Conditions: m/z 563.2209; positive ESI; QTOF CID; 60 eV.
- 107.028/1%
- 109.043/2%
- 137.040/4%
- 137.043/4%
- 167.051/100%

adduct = [2M+H]+
formula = C14H16FNO4
fragments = 167.051 C9H8FO2+, 137.040 C8H6FO+
smiles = c1c(C(=O)N(CC(=O)O)C2CC2)ccc(F)c1COC
